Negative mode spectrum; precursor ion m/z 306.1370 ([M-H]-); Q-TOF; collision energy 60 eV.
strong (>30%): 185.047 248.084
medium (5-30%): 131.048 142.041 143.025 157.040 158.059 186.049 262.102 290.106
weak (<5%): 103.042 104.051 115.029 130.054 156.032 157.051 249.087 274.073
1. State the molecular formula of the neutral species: C17H17N5O
2. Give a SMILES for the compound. CN(C)c1ccc(C(=O)Nc2cccc(-c3nnc[nH]3)c2)cc1
3. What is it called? 4-(dimethylamino)-N-[3-(4H-1,2,4-triazol-3-yl)phenyl]benzamide
